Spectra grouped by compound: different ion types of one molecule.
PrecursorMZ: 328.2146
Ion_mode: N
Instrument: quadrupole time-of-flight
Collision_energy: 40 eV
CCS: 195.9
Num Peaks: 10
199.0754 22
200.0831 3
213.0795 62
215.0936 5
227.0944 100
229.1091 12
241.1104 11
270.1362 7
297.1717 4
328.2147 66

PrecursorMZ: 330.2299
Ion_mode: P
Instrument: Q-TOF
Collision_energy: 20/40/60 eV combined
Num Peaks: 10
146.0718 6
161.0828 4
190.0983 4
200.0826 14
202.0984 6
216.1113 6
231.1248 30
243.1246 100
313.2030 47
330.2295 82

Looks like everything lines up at 329.2219 from 328.2146 as [M-H]-, 329.2226 from 330.2299 as [M+H]+ neutral.
Q: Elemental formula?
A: C18H27N5O
Q: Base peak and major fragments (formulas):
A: from the [M-H]- precursor, 241.1104 C13H13N4O-; 229.1091 C12H13N4O-; 227.0944 C12H11N4O-; 213.0795 C11H9N4O-; 199.0754 C11H9N3O-
Q: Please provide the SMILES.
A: O=c1[nH]c(-c2ccc(N(C)CCC(N)C(C)C)nc2)nc(C)c1C
